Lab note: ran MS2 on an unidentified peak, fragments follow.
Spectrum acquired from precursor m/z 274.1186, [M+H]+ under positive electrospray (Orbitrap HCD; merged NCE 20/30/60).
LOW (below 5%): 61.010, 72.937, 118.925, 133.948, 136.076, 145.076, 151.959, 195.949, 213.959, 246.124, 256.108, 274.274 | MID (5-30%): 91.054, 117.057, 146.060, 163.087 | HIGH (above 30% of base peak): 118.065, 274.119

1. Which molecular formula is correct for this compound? C14H15N3O3
2. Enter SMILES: O=C1CCC(NC(=O)C2CCc3cccnc32)C(=O)N1
